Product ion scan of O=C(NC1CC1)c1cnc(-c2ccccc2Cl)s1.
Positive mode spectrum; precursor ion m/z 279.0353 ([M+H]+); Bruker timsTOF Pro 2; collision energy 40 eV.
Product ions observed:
195.999 ... 999
138.011 ... 115
154.972 ... 108
194.990 ... 97
116.050 ... 91
160.022 ... 81
193.983 ... 59
Collision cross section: 161.2
